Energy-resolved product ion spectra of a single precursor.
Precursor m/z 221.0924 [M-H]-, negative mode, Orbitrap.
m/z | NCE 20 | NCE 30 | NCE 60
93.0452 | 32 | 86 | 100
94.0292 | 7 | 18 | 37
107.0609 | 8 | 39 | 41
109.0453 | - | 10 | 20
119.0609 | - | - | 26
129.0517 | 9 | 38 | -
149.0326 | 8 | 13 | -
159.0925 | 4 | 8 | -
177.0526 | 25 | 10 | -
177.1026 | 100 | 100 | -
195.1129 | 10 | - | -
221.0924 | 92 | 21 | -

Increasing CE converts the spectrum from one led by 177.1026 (C10H13N2O-) to one led by 93.0452 (C5H5N2-).
Give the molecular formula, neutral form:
C11H14N2O3
Inferred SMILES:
C(=O)(O)c1ccnc(N2CCCC2CO)c1
